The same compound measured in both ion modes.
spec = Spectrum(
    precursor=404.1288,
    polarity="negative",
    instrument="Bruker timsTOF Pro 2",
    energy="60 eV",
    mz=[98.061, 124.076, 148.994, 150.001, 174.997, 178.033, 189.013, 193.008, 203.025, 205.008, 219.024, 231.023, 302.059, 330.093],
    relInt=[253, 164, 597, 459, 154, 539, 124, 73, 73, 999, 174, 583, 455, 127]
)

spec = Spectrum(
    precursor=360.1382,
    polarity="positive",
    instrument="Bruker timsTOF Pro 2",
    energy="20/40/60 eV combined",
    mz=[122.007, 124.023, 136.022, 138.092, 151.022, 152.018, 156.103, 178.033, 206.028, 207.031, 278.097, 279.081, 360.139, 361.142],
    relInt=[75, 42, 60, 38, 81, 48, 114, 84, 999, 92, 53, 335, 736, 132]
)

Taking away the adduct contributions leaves 359.1306 from 404.1288 as [M+HCOO]-; 359.1309 from 360.1382 as [M+H]+.
formula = C18H21N3O3S
fragments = from the [M+H]+ precursor, 206.028 C10H8NO2S+, 178.033 C9H8NOS+, 151.022 C8H7OS+, 136.022 C7H6NS+, 122.007 C6H4NS+
smiles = O=C1CCSc2ccc(C(=O)N3CC(NC(=O)C4CCC4)C3)cc2N1
